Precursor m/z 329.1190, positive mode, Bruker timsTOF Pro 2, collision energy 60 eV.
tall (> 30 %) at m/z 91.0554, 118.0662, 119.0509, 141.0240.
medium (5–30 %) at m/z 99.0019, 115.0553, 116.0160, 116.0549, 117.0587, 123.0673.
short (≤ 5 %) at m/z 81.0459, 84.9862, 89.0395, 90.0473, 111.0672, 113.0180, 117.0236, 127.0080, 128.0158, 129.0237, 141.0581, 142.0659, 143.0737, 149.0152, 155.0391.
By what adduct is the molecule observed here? [M+H]+. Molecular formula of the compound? C15H16N6OS. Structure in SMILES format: c1cccc(-c2nc(CSc3nnc(N)n3CC=C)no2)c1C.
